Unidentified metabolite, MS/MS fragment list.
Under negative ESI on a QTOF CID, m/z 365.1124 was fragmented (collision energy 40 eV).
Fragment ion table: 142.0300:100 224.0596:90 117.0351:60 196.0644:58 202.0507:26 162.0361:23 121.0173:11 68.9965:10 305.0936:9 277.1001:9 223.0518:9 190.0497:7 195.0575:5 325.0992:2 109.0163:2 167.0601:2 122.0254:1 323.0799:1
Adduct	[M-H]-
Formula	C18H17F3N2O3
Smiles	O=C(NC(c1ccccc1)C(F)(F)F)C1CC(=O)N(Cc2ccco2)C1
